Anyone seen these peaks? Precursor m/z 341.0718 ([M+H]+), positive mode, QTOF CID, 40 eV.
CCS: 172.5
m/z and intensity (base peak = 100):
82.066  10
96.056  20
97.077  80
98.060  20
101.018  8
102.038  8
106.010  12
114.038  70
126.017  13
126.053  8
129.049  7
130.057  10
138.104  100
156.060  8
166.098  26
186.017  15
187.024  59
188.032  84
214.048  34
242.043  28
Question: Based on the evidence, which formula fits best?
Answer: C11H15F3N4OS2
Question: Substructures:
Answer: amide; aniline nitrogen; thioether; pyrrolidine; trifluoromethyl
Question: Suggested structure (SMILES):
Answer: CC(Sc1nnc(N2CCCC2)s1)C(=O)NCC(F)(F)F
